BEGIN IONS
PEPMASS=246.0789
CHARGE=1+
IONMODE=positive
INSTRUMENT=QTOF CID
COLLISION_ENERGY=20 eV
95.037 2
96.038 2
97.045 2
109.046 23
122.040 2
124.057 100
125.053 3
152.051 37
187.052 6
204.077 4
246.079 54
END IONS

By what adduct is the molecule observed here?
[M+H]+
Determine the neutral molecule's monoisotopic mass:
245.0713
State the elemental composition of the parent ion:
C11H9FN5O+
Assigned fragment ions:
152.051 C8H7FNO+; 124.057 C7H7FN+; 109.046 C7H6F+
What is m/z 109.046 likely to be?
C7H6F+
What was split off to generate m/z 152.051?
C3H2N4
Anything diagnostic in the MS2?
109.046 = fluorobenzyl
Which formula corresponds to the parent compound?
C11H8FN5O
Number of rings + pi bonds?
10
Which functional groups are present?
amide, nitrile, benzene ring, aryl fluoride
Structure, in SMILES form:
N#Cc1nncn1CC(=O)Nc1ccc(F)cc1
